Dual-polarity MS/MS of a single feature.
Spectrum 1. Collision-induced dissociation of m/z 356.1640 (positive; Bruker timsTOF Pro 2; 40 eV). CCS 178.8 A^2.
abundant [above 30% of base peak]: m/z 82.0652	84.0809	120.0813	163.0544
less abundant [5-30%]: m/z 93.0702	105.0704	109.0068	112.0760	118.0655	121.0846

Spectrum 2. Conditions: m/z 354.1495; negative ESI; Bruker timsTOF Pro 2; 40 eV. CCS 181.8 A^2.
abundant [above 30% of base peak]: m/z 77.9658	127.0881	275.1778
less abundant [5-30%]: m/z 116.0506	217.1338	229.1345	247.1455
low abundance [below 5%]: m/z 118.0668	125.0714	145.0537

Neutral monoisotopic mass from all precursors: 355.1567 from 356.1640 as [M+H]+; 355.1568 from 354.1495 as [M-H]-.
Formula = C16H25N3O4S
Fragments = from the [M-H]- precursor, 275.1778 C16H23N2O2-, 229.1345 C14H17N2O-, 127.0881 C6H11N2O-, 116.0506 C8H6N-, 77.9658 NO2S-
Smiles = CCOCc1ccccc1CNC(=O)C1CCN(S(N)(=O)=O)CC1
